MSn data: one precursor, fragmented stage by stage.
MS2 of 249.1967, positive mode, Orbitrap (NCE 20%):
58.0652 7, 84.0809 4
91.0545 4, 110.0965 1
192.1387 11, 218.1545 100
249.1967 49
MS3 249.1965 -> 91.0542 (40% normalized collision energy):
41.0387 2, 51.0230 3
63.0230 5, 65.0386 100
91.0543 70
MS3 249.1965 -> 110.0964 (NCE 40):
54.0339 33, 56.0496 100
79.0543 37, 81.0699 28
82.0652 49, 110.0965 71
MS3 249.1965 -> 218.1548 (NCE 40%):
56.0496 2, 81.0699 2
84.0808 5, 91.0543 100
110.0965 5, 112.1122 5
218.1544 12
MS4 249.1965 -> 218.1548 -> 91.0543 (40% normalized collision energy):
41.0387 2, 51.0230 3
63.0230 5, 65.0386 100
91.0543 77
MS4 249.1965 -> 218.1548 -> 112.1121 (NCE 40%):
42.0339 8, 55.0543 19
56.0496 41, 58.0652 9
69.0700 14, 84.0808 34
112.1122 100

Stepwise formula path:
C15H25N2O+ -(C8H18N2O)-> C7H7+
C15H25N2O+ -(C8H13NO)-> C7H12N+
C15H25N2O+ -(CH5N)-> C14H20NO+ -(C7H13NO)-> C7H7+
C15H25N2O+ -(CH5N)-> C14H20NO+ -(C7H6O)-> C7H14N+
{"adduct": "[M+H]+", "formula": "C15H24N2O", "smiles": "CNCCN1CCC(OCc2ccccc2)CC1"}
